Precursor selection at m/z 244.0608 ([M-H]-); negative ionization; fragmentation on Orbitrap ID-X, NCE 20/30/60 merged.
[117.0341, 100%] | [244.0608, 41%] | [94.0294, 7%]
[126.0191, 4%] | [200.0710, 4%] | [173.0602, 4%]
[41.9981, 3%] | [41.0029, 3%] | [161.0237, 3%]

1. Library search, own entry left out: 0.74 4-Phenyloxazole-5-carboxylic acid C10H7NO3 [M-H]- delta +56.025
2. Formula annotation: C13H11NO4
3. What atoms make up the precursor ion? C13H10NO4-
4. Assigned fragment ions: 200.0710 C12H10NO2-, 126.0191 C5H4NO3-, 117.0341 C8H5O-, 94.0294 C5H4NO-, 41.9981 CNO-
5. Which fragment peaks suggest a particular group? 41.9981 = cyanate
6. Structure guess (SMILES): O=C(NC1(C(=O)O)CC1)c1cc2ccccc2o1
